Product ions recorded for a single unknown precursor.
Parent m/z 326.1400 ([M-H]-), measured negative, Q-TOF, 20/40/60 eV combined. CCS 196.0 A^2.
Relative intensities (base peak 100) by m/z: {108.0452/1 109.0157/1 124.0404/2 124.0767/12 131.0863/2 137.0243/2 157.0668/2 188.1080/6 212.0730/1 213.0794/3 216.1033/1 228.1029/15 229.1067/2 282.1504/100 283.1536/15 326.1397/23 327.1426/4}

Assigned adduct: [M-H]-. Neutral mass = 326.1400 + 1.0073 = 327.1473 Da.
The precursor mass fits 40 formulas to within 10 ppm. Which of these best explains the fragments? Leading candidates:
C11H23ClFN5O3 -0.2 ppm, 82%
C10H23FN5O4P +0.3 ppm, 84%
C19H21NO4 +0.7 ppm, 85%
C12H27ClN3O3P -1.8 ppm, 77%
C16H22FNO5 -2.8 ppm, 76%
Going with C19H21NO4 here - most fragments fit it, +0.7 ppm off, RDBE 10.
Interpreting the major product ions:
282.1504 C18H20NO2-, loss of carbon dioxide (CO2)
188.1080 C12H14NO-, loss of C7H6O3
124.0767 C7H10NO-, loss of C12H10O3
Fragment-to-structure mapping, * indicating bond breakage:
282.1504 *c1cc(CN(C)C(=O)C2CC2c2ccccc2C)oc1C
188.1080 *N(C)C(=O)C1CC1c1ccccc1C
124.0767 *c1cc(CN(*)C)oc1C
The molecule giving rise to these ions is Cc1ccccc1C1CC1C(=O)N(C)Cc1cc(C(=O)O)c(C)o1 (C19H21NO4).
